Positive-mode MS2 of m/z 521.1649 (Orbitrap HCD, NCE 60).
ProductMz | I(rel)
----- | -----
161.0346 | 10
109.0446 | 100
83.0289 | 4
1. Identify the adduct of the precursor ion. [M+H]+
2. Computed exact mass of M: 520.1581
3. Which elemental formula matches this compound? C27H25FN4O4S
4. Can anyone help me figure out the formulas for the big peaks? 109.0446 C7H6F+
5. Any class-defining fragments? 109.0446 = fluorobenzyl
6. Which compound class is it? Benzene and substituted derivatives / Benzoic acids and derivatives
7. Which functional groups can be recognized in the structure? ester; thioether; benzene ring; pyrimidine; aryl fluoride
8. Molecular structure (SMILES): CCOC(=O)c1ccc(-n2cc(Cc3cnc(OCC)nc3)c(=O)nc2SCc2ccc(F)cc2)cc1
